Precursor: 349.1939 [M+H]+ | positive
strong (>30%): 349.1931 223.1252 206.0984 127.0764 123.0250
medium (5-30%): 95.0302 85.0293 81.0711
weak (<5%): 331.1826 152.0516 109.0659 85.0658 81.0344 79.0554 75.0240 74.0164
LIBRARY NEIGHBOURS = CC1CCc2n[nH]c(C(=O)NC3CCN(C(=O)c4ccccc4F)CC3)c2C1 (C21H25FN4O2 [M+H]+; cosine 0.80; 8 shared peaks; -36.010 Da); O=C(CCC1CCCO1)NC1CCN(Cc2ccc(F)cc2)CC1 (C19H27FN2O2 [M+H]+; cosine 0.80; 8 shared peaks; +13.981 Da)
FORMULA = C19H25FN2O3
PRECURSOR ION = C19H26FN2O3+
FRAGMENTS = 223.1252 C12H16FN2O+; 127.0764 C7H11O2+; 123.0250 C7H4FO+
SMILES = N(C(=O)CCC1CCCO1)C1CCN(C(=O)c2ccccc2F)CC1
INSTRUMENT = Bruker timsTOF Pro 2
COLLISION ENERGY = 20/40/60 eV combined
